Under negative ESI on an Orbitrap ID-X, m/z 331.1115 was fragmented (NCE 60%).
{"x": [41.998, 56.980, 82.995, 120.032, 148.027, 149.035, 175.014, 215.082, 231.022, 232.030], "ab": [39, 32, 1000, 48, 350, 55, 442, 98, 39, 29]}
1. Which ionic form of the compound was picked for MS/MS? [M-H]-
2. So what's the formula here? C17H20N2O3S
3. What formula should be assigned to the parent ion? C17H19N2O3S-
4. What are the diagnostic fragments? 41.998 = cyanate
5. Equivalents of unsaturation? 9
6. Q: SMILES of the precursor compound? CCCCC(=O)Nc1ccc(NC(=O)c2cccs2)cc1OC
